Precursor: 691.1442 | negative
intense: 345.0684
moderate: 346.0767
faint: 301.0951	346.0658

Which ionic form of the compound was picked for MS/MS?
[2M-H]-
Top-ranked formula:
C14H19ClN2O4S
MS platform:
Bruker timsTOF Pro 2
Which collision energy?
20 eV
CCS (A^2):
246.3
